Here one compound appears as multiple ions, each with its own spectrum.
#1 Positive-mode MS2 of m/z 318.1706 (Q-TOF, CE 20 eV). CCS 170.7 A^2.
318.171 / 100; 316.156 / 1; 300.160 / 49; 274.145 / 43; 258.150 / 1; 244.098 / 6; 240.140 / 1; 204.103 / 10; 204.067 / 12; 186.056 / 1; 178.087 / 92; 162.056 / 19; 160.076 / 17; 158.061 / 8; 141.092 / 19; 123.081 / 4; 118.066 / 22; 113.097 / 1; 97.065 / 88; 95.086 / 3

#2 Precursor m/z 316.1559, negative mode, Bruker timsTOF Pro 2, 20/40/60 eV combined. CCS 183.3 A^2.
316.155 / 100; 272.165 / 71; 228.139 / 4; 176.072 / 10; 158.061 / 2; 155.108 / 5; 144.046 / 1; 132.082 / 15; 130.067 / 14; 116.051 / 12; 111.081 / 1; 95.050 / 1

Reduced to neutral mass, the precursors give 317.1633 from 318.1706 as [M+H]+; 317.1632 from 316.1559 as [M-H]-.
Formula: C18H23NO4
Fragments: from the [M-H]- precursor, 272.165 C17H22NO2-; 176.072 C10H10NO2-; 132.082 C9H10N-; 130.067 C9H8N-; 116.051 C8H6N-
Smiles: CC1OC(C)C(C(=O)N2CC(CC(=O)O)c3ccccc32)C1C
